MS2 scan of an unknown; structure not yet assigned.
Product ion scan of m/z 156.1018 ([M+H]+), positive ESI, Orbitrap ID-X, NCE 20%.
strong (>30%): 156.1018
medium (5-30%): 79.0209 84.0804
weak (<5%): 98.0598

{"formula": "C8H13NO2", "rdbe": "3", "class": "Morpholines", "np_class": "Alkaloids > Ornithine alkaloids", "smiles": "O1C2C1C1CC(O)CC2N1C", "name": "Scopine"}
